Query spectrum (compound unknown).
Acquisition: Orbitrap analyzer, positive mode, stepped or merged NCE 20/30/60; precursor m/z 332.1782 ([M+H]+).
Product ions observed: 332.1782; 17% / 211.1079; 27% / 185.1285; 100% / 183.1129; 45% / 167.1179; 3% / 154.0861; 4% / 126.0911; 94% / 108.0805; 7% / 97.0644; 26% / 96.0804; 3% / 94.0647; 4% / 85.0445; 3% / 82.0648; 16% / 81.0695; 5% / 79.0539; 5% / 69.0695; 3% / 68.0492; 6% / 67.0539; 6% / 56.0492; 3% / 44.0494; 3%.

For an [M+H]+ ion, the uncharged species has mass 332.1782 - 1.0073 = 331.1709 Da.
18 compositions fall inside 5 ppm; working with C15H23F2N3O3 (+0.5 ppm; RDBE 5).
My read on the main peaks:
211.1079 C10H15N2O3+, loss of C5H9F2N
185.1285 C9H17N2O2+, loss of C6H7F2NO
183.1129 C9H15N2O2+, loss of C6H9F2NO
126.0911 C7H12NO+, loss of C8H12F2N2O2
108.0805 C7H10N+, loss of C8H14F2N2O3
97.0644 C6H9O+, loss of C9H15F2N3O2
82.0648 C5H8N+, loss of C10H16F2N2O3
Bond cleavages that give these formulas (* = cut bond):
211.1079 *C(=O)N1CC2COCCC2(C(=O)NC)C1
185.1285 *N1CC2COCCC2(C(=O)NC)C1
183.1129 *N1CC2COCCC2(C(=O)NC)C1
126.0911 *N1CC2COCCC2(*)C1
Hence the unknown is CNC(=O)C12CCOCC1CN(C(=O)NC1CCC(F)(F)C1)C2, corresponding to C15H23F2N3O3.
